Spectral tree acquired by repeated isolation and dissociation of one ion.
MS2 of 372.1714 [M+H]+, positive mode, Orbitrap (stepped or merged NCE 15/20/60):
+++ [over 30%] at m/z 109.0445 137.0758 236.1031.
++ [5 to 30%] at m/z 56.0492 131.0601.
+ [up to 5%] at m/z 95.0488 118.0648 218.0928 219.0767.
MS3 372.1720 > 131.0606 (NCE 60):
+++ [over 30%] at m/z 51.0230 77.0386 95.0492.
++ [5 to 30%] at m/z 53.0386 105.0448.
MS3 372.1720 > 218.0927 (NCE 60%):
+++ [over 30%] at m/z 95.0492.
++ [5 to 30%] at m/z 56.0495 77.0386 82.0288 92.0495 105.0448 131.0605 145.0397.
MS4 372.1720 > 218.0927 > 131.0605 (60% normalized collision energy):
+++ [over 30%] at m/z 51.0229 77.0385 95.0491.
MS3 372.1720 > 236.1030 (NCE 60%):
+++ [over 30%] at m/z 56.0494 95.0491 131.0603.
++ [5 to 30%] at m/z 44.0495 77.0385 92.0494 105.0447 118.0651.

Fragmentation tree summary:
C20H23FN3O3+ -(C12H16FNO3)-> C8H7N2+
C20H23FN3O3+ -(C9H11FO)-> C11H12N3O2+ -(C3H5NO2)-> C8H7N2+
C20H23FN3O3+ -(C9H9F)-> C11H14N3O3+
{"formula": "C20H22FN3O3", "smiles": "CC(C)(NCC(O)Cn1c(-c2ccccc2)noc1=O)c1cccc(F)c1"}
